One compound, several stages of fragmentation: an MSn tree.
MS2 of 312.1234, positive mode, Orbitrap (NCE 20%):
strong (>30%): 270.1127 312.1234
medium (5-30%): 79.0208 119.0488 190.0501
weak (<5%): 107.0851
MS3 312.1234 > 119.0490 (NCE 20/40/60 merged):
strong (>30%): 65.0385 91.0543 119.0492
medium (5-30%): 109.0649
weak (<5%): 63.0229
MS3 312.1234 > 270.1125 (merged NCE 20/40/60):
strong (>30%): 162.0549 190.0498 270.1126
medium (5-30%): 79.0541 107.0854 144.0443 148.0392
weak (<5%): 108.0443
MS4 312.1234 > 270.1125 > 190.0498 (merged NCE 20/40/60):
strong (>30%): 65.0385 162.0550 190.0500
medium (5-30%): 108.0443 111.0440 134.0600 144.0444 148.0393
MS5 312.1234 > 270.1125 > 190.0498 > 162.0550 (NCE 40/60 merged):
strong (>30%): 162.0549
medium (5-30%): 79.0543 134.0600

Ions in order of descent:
C18H18NO4+ -(C10H11NO3)-> C8H7O+
C18H18NO4+ -(C2H2O)-> C16H16NO3+ -(C6H8)-> C10H8NO3+ -(CO)-> C9H8NO2+
1. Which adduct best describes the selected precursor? [M+H]+
2. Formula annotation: C18H17NO4
3. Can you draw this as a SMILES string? CC(=O)Oc1ccc(N2C(=O)C3C4C=CC(CC4)C3C2=O)cc1
